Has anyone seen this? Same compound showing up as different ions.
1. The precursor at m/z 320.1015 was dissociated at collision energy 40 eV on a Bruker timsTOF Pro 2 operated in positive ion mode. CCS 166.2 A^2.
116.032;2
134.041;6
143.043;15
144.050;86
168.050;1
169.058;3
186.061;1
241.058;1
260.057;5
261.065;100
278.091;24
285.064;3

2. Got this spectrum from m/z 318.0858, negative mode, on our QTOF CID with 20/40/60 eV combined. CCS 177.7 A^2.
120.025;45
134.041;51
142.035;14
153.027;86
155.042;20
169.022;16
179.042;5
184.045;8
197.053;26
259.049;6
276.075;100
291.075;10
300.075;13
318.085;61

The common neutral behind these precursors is 319.0942 from 320.1015 as [M+H]+, 319.0931 from 318.0858 as [M-H]-.
Neutral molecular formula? C16H12F3N3O. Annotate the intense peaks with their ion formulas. from the [M+H]+ precursor, 278.091 C14H11F3N3+; 261.065 C14H8F3N2+; 260.057 C14H7F3N2+. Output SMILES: CC(=O)Nc1cc(F)c(F)cc1NCc1cc(F)ccc1C#N.
